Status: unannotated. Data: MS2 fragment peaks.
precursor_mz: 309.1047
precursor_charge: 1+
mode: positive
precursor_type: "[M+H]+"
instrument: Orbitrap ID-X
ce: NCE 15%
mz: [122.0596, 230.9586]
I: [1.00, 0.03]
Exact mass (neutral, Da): 308.0972
What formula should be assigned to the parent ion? C15H15F2N2O3+
Top-ranked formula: C15H14F2N2O3
Output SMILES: Cc1cc(C(=O)NC(C(=O)O)c2cc(F)ccc2F)c(C)[nH]1
